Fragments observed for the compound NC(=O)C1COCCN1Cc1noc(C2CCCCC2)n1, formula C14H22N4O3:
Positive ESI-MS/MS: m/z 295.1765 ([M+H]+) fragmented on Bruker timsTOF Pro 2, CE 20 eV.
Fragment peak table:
-----
86.0608 : 59%
98.0607 : 13%
115.0875 : 24%
131.0825 : 3%
140.0824 : 9%
143.0821 : 100%
185.1037 : 4%
250.1556 : 61%
295.1771 : 16%
-----
Ion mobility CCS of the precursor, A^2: 173.0
